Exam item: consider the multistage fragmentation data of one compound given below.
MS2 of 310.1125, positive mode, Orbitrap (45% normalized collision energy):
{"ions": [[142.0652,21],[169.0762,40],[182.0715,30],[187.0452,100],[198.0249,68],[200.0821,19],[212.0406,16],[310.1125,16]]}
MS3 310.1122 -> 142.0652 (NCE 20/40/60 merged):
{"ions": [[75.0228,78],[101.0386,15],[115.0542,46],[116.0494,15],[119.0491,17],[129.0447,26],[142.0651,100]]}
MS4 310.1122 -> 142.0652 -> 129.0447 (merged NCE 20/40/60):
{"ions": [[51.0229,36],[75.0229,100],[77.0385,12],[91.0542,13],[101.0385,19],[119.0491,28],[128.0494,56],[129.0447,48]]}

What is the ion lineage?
C16H16N5S+ -(C6H8N4S)-> C10H8N+
What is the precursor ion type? [M+H]+. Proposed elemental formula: C16H15N5S. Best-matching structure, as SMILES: Cc1cc(-c2nn3c(C(C)C)nnc3s2)c2ccccc2n1. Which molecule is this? 2-methyl-4-[3-(propan-2-yl)[1,2,4]triazolo[3,4-b][1,3,4]thiadiazol-6-yl]quinoline.
